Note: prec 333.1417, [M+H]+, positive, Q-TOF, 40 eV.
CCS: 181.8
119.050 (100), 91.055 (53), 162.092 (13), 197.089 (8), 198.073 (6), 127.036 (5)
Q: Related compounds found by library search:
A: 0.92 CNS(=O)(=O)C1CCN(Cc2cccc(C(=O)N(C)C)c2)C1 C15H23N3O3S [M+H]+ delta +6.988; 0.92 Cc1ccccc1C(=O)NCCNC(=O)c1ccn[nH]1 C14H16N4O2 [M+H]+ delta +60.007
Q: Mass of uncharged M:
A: 332.1336
Q: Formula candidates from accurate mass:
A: C13H16N8O3 (-0.3 ppm), C18H18F2N2O2 (+2.4 ppm), C20H25ClS (-6.4 ppm); 62 CHNOPSFCl formulas within 10 ppm
Q: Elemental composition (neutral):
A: C18H18F2N2O2
Q: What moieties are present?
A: amide, benzene ring, aryl fluoride
Q: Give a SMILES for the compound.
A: Cc1cccc(C(=O)NCCNC(=O)Cc2cc(F)ccc2F)c1
